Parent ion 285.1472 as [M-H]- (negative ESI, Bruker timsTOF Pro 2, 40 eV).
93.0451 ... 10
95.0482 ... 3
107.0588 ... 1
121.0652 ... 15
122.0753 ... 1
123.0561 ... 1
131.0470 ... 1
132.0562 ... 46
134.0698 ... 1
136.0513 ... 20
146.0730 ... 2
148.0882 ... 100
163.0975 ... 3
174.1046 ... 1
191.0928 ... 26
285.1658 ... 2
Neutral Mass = 286.1542
Formula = C14H18N6O
Groups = amide; piperidine
Smiles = Cc1nc(C2CCCCN2C(=O)c2nccnc2C)n[nH]1
